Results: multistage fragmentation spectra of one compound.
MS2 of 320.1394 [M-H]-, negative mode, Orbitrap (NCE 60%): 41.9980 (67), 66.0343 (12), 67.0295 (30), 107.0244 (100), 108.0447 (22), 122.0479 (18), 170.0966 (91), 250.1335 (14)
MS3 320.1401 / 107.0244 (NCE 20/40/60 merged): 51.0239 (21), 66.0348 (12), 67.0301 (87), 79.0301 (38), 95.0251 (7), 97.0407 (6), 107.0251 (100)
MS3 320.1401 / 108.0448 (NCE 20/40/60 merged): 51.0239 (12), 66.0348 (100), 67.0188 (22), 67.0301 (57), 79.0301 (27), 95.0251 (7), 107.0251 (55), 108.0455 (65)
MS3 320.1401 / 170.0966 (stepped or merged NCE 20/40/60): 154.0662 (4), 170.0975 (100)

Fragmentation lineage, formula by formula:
C19H18N3O2-, minus C14H15NO gives C5H3N2O-
C19H18N3O2-, minus C13H12N2O gives C6H6NO-
C19H18N3O2-, minus C7H6N2O2 gives C12H12N-
1. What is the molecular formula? C19H19N3O2
2. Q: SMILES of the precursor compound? CCCc1cc(C(=O)NN=Cc2ccc(C)o2)c2ccccc2n1
